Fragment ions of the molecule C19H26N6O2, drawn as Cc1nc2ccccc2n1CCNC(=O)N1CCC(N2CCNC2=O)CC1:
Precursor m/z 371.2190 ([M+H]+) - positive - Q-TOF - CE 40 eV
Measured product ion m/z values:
99.056 (55) [C4H7N2O+], 125.072 (91) [C6H9N2O+], 153.103 (286) [C8H13N2O+], 202.098 (40) [C11H12N3O+], 239.151 (999) [C11H19N4O2+]
CCS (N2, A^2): 178.1
